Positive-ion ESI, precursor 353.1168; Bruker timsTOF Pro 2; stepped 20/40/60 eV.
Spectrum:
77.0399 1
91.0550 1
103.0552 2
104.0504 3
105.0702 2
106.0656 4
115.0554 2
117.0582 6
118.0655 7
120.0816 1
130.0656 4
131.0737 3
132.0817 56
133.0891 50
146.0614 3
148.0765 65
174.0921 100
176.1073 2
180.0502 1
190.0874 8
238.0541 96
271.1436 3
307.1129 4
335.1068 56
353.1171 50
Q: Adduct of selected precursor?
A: [M+H]+
Q: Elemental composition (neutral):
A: C16H20N2O5S
Q: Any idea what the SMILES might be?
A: CC(=O)N1CCCc2cc(S(=O)(=O)NC3CC(C(=O)O)C3)ccc21
Q: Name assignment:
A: (1r,3r)-3-(1-acetyl-1,2,3,4-tetrahydroquinoline-6-sulfonamido)cyclobutane-1-carboxylic acid
